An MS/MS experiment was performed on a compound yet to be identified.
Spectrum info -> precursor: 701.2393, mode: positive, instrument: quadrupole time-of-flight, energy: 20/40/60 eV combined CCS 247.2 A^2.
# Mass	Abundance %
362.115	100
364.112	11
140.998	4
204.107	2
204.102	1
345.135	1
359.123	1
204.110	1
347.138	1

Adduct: [2M+Na]+. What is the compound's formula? C15H21N3O4S. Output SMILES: CCCCN(Cc1nc(-c2ccoc2)no1)C1CCS(=O)(=O)C1.
